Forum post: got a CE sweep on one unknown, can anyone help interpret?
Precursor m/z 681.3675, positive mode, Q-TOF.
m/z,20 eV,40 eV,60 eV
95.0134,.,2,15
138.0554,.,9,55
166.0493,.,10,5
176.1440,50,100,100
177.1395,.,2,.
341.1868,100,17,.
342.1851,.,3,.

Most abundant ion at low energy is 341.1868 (C20H25N2O3+); at high energy it is 176.1440 (C12H18N+).
{"adduct": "[2M+H]+", "fragments": "341.1868 C20H25N2O3+; 176.1440 C12H18N+; 138.0554 C7H8NO2+; 95.0134 C5H3O2+", "formula": "C20H24N2O3", "smiles": "CC(NC(=O)c1ccoc1)C(=O)N1CC(C(C)(C)C)c2ccccc21", "name": "N-[1-(3-tert-butyl-2,3-dihydro-1H-indol-1-yl)-1-oxopropan-2-yl]furan-3-carboxamide"}
